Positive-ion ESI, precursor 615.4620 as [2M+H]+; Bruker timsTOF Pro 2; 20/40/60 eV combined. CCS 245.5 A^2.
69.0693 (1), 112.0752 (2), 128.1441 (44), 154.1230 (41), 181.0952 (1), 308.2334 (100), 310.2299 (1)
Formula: C17H29N3O2
In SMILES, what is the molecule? C1(C)CCN(C(=O)NCCCc2c(C)noc2C)CC(C)C1
